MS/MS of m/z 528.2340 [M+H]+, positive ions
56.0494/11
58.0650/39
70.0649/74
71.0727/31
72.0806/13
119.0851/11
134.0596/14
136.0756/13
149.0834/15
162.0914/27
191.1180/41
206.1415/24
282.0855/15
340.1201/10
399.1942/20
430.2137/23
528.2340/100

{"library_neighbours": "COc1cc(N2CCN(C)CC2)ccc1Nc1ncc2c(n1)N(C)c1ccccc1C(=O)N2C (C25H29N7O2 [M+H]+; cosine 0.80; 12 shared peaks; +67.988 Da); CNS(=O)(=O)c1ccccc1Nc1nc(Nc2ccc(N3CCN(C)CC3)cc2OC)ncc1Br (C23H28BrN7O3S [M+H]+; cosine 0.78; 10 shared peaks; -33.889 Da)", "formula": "C26H28F3N7O2", "rdbe": "15", "smiles": "N1(CC(F)(F)F)C(=O)c2ccccc2N(C)c2nc(Nc3ccc(N4CCN(C)CC4)cc3OC)ncc21", "name": "DCLK1-IN-1", "instrument": "Orbitrap ID-X", "collision_energy": "NCE 20/45/60 merged"}
